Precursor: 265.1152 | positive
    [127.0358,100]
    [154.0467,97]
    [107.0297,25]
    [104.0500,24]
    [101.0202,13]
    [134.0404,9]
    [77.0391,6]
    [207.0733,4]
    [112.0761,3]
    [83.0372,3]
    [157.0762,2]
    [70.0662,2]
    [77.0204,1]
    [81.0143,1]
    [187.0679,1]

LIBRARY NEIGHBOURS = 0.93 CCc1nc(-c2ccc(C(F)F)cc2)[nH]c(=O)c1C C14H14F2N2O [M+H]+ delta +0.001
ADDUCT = [M+H]+
CANDIDATE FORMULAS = C14H14F2N2O (+1.9 ppm), C11H21ClN2OS (+6.1 ppm), C9H14F6N2 (+6.8 ppm), C7H11F3N8 (+7.7 ppm); 19 CHNOPSFCl formulas within 10 ppm
FORMULA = C14H14F2N2O
PRECURSOR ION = C14H15F2N2O+
FRAGMENTS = 207.0733 C11H9F2N2+; 127.0358 C7H5F2+; 107.0297 C7H4F+; 77.0391 C6H5+
SMILES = O=c1cc(CCC)nc(-c2ccc(C(F)F)cc2)[nH]1
INSTRUMENT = Bruker timsTOF Pro 2
COLLISION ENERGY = 60 eV
CCS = 162.3
